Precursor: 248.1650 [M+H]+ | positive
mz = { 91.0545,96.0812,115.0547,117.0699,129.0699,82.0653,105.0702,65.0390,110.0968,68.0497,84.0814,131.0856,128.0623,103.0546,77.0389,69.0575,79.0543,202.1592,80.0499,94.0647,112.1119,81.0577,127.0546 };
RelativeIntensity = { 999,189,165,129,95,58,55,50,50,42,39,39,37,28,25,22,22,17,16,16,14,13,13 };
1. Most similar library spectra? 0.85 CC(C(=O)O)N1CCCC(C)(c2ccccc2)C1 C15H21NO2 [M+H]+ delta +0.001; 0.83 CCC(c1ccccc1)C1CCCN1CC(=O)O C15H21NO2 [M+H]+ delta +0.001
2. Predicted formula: C15H21NO2
3. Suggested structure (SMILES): CC(C(=O)O)N1CCC(Cc2ccccc2)CC1
4. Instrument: Bruker timsTOF Pro 2
5. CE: 60 eV
6. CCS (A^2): 161.4
